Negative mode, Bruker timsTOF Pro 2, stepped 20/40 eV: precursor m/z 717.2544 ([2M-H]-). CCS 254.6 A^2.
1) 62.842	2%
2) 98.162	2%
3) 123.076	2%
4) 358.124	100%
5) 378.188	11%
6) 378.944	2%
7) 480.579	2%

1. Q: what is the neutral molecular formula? C18H21N3O3S
2. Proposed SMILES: CNC(=O)c1ccc(CN2CCCc3ccc(S(N)(=O)=O)cc32)cc1
